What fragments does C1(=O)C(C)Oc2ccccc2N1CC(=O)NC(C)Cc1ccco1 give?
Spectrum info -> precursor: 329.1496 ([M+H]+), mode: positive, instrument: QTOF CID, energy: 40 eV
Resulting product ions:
79.0547:2 81.0701:8 109.0652:12 120.0449:28 131.0494:3 148.0765:100 176.0717:10
